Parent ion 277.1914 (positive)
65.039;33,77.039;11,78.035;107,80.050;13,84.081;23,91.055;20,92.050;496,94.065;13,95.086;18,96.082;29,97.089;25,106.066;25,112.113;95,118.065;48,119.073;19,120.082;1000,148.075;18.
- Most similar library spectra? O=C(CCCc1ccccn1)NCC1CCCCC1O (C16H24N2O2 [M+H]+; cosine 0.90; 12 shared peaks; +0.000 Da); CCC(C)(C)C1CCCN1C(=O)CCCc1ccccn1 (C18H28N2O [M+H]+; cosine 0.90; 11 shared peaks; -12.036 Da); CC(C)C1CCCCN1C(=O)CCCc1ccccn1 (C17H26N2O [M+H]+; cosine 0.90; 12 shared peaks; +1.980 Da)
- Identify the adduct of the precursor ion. [M+H]+
- Give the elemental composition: C16H24N2O2
- Write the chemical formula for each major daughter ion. 120.082 C8H10N+; 92.050 C6H6N+; 78.035 C5H4N+
- Name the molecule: 1-[2-(2-hydroxypropan-2-yl)pyrrolidin-1-yl]-4-(pyridin-2-yl)butan-1-one
- Report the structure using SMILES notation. C1CCN(C(=O)CCCc2ccccn2)C1C(C)(C)O
- Instrument: Bruker timsTOF Pro 2
- CE: 60 eV
- Collision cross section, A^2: 164.9
